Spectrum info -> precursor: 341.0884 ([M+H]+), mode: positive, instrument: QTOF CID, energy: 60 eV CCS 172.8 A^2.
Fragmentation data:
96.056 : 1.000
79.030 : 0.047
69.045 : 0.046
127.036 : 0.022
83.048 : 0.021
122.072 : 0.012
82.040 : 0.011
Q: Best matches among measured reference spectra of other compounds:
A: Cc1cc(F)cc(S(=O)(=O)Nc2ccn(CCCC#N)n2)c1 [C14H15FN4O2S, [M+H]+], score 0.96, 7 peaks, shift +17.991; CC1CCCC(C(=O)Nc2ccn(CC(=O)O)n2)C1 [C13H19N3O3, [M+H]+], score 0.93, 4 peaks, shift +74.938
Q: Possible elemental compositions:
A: C13H21FO5S2 (-0.9 ppm), C14H14F2N4O2S (+1.7 ppm), C9H20F3N2O4PS (-6.5 ppm); 101 CHNOPSFCl formulas within 10 ppm
Q: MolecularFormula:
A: C14H14F2N4O2S
Q: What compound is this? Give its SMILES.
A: Cc1cc(F)c(S(=O)(=O)Nc2ccn(CCCC#N)n2)cc1F
